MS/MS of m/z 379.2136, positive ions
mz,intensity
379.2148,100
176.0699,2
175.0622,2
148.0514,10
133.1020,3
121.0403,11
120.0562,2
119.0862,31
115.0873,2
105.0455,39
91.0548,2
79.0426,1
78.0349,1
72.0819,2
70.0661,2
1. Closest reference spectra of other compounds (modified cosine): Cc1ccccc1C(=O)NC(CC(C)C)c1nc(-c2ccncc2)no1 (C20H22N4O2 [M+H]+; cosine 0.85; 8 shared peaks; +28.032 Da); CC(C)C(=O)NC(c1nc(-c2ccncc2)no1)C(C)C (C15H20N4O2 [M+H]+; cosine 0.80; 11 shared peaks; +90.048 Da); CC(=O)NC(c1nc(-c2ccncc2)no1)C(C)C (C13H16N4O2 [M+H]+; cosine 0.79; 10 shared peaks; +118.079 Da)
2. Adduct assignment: [M+H]+
3. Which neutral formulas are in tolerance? C22H26N4O2 (+2.0 ppm), C20H31N2O3P (-2.4 ppm), C16H31ClN4O4 (+7.8 ppm), C12H30N10S2 (-8.8 ppm); 52 CHNOPSFCl formulas within 10 ppm
4. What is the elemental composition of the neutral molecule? C22H26N4O2
5. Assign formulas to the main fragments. 148.0514 C7H6N3O+; 133.1020 C10H13+; 121.0403 C6H5N2O+; 119.0862 C9H11+; 105.0455 C6H5N2+
6. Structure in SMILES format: Cc1ccc(CCC(=O)NC(c2nc(-c3ccncc3)no2)C(C)C)c(C)c1
7. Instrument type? Bruker timsTOF Pro 2
8. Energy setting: stepped 20/40/60 eV
9. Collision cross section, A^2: 199.2
